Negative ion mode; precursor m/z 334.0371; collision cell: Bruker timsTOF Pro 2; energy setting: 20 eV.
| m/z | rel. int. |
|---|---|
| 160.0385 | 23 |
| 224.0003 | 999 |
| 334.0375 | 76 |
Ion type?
[M-H]-
What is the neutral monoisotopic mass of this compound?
335.0439
What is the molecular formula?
C13H12F3NO4S
Assign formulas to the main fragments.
224.0003 C7H5F3NO2S-
Suggested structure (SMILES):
O=C(O)C1C=CC(NS(=O)(=O)c2cccc(C(F)(F)F)c2)C1
